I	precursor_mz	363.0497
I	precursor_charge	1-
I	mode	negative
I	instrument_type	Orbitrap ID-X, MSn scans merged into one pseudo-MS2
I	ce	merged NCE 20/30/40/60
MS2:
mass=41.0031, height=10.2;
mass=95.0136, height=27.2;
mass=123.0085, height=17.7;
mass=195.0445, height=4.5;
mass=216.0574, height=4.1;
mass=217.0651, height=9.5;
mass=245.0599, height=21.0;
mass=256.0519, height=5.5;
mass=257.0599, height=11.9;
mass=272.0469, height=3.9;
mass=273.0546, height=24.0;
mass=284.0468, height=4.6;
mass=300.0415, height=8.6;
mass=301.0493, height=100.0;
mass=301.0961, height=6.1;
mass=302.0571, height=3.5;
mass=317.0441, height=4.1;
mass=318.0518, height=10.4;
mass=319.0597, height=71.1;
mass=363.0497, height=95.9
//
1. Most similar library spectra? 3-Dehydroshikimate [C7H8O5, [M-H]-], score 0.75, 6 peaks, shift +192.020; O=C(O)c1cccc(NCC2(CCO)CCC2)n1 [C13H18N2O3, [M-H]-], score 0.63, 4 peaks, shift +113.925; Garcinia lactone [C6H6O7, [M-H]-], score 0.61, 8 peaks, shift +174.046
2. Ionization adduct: [M-H]-
3. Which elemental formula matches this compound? C20H12O7
4. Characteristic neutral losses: CO2 (carbon dioxide) to 319.0597
5. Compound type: Organoheterocyclic compounds > Benzopyrans > 1-benzopyrans
6. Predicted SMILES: O=C1OC2(c3ccccc31)c1ccc(O)c(O)c1Oc1c2ccc(O)c1O
7. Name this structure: Gallein
